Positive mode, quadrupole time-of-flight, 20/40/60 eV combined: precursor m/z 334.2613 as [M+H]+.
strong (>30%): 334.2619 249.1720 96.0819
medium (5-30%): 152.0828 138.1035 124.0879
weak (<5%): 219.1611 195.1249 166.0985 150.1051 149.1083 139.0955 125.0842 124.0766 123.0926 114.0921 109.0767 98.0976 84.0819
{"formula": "C18H31N5O", "smiles": "Cc1nn(C)c(C)c1NC(=O)CN1CCCC1CN1CCCCC1", "name": "2-{2-[(piperidin-1-yl)methyl]pyrrolidin-1-yl}-N-(1,3,5-trimethyl-1H-pyrazol-4-yl)acetamide"}
